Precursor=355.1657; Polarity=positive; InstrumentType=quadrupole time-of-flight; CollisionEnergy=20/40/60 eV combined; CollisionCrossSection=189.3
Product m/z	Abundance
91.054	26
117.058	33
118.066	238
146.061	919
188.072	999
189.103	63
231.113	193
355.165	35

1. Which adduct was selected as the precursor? [M+H]+
2. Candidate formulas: C11H24FN6O4P (+1.0 ppm), C20H22N2O4 (+1.3 ppm), C15H22F4N2O3 (+5.0 ppm), C20H22F4O (-6.4 ppm), C9H23F4N6O2P (+7.9 ppm); 66 CHNOPSFCl formulas within 10 ppm
3. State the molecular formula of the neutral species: C20H22N2O4
4. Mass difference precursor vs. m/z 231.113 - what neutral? C7H8O2
5. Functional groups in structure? amide, methoxy, benzene ring
6. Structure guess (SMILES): COc1ccccc1OCCNC(=O)c1ccc2c(c1)CCN2C(C)=O
